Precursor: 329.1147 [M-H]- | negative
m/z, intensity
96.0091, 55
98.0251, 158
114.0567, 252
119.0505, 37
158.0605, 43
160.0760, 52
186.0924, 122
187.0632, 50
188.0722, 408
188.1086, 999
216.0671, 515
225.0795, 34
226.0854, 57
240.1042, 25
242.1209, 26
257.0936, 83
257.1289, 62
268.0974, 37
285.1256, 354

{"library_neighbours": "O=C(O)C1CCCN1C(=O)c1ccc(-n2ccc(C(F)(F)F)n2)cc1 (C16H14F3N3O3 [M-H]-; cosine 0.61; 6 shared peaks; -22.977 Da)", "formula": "C17H18N2O5", "fragments": "216.0671 C12H10NO3-, 188.1086 C12H14NO-, 188.0722 C11H10NO2-", "smiles": "O=C1CC(Cc2ccc(C(=O)N3CCCC3C(=O)O)cc2)C(=O)N1", "instrument": "Bruker timsTOF Pro 2", "collision_energy": "40 eV", "ccs": "170.1"}
